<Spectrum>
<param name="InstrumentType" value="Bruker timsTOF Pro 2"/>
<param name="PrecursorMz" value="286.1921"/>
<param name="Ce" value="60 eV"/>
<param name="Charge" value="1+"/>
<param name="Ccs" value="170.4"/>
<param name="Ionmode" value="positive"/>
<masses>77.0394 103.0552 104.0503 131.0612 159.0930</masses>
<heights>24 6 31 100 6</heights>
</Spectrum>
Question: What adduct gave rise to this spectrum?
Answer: [M+H]+
Question: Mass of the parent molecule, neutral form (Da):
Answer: 285.1841
Question: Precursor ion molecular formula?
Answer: C17H24N3O+
Question: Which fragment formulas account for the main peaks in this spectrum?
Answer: 159.0930 C10H11N2+; 131.0612 C8H7N2+; 77.0394 C6H5+
Question: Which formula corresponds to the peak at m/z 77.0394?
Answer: C6H5+
Question: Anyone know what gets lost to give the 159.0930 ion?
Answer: C7H13NO
Question: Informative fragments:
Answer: 77.0394 = phenyl
Question: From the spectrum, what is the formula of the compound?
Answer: C17H23N3O
Question: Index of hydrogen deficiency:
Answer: 8
Question: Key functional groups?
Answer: tertiary amine; benzene ring; piperidine; pyrazole
Question: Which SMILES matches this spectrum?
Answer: CCn1nc(CN2CCC3(CCO3)CC2)c2ccccc21
